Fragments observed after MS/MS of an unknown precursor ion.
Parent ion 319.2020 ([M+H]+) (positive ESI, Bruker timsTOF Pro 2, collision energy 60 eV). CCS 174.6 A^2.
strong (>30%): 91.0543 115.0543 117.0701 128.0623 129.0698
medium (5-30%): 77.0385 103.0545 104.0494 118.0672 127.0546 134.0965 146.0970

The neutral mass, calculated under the [M+H]+ assumption, is 319.2020 - 1.0073 = 318.1947 Da.
Formula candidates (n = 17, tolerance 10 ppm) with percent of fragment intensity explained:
C18H26N2O3 +1.2 ppm, 96%
C12H27N6O2P +4.4 ppm, 45%
C11H23FN8O2 +6.0 ppm, 48%
C16H23FN6 -6.6 ppm, 96%
C14H22N8O +9.6 ppm, 96%
No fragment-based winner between C18H26N2O3 and C16H23FN6; C18H26N2O3 is assigned (+1.2 ppm, RDBE 7).
Fragment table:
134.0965 C9H12N+, loss of C9H15NO3
129.0698 C10H9+, loss of C8H18N2O3
128.0623 C10H8+, loss of C8H19N2O3
127.0546 C10H7+, loss of C8H20N2O3
117.0701 C9H9+, loss of C9H18N2O3
115.0543 C9H7+, loss of C9H20N2O3
91.0543 C7H7+, loss of C11H20N2O3; benzyl/tropylium
Give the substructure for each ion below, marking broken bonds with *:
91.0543 *C(*)c1ccccc1
On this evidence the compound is 1-[2-(oxan-2-yl)ethyl]-3-(2-phenyloxolan-3-yl)urea (C18H26N2O3), SMILES O=C(NCCC1CCCCO1)NC1CCOC1c1ccccc1.
